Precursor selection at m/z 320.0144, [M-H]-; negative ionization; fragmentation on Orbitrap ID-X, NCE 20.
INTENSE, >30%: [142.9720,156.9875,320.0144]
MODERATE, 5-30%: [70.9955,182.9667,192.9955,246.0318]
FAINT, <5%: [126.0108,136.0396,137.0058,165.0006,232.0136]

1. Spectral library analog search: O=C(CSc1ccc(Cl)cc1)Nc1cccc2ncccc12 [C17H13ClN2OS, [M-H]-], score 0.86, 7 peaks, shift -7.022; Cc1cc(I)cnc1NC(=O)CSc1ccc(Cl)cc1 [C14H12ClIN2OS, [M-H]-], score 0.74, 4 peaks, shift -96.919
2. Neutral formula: C15H12ClNO3S
3. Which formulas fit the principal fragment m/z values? 192.9955 C9H5O3S-; 182.9667 C8H4ClOS-; 156.9875 C7H6ClS-; 142.9720 C6H4ClS-
4. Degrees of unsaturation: 10
5. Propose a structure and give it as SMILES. O=C(CSc1ccc(Cl)cc1)Nc1ccc2c(c1)OCO2
